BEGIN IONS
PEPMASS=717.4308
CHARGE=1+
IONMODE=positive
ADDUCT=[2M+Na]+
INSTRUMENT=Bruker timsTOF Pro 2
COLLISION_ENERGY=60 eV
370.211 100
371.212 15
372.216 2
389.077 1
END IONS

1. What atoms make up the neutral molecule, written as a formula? C19H29N3O3
2. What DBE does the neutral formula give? 7
